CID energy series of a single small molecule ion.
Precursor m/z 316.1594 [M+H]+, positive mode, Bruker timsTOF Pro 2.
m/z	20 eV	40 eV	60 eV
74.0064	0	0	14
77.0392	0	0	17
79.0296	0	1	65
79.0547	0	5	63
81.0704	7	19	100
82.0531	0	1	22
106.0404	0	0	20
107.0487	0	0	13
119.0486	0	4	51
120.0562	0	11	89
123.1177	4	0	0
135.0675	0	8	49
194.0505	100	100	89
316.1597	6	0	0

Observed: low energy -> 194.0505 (C7H8N5S+) base peak; high energy -> 81.0704 (C6H9+) base peak.
Fragments	194.0505 C7H8N5S+, 81.0704 C6H9+, 79.0547 C6H7+, 79.0296 C4H3N2+
Formula	C16H21N5S
Smiles	Cn1c(SCC2CCC=CCCC2)nnc1-c1cnccn1
